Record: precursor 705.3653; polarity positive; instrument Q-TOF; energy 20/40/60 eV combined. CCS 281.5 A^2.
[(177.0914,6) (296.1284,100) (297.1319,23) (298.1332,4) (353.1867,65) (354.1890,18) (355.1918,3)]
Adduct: [2M+H]+
Neutral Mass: 352.1787
Formula: C21H24N2O3
Fragments: 353.1867 C21H25N2O3+; 296.1284 C18H18NO3+; 177.0914 C11H13O2+
Smiles: CC(C)COc1ccc(C(=O)Nc2cccc(C(=O)NC3CC3)c2)cc1
Name: N-[3-(cyclopropylcarbamoyl)phenyl]-4-(2-methylpropoxy)benzamide
